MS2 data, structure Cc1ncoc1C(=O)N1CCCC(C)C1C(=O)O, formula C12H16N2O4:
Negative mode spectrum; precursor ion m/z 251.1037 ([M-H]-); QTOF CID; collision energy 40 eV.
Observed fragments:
Large | 82.0301 [C4H4NO-]
Medium | 124.0772 [C7H10NO-]; 122.0604 [C7H8NO-]; 150.0924
Small | 180.1047 [C10H14NO2-]; 136.0760 [C8H10NO-]; 110.0228; 104.0510 [C7H6N-]
